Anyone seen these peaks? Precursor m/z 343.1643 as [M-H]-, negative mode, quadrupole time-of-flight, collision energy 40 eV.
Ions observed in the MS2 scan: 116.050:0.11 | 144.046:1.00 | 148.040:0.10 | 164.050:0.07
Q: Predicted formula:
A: C17H23F3N2O2
Q: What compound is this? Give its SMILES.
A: Cc1ccc(NC(=O)C2CCN(C)C(C)C2)c(OCC(F)(F)F)c1
